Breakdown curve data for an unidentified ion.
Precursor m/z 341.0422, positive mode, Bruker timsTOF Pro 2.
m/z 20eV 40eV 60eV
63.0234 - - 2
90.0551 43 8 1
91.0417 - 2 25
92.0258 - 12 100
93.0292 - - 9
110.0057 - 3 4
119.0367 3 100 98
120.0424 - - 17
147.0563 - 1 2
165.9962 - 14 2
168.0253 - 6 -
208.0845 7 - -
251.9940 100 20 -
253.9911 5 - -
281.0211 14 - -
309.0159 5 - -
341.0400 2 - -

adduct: [M+H]+
formula: C11H11F3N2O5S
name: methyl 2-{[2-(trifluoromethanesulfonamido)phenyl]formamido}acetate
smiles: COC(=O)CNC(=O)c1ccccc1NS(=O)(=O)C(F)(F)F
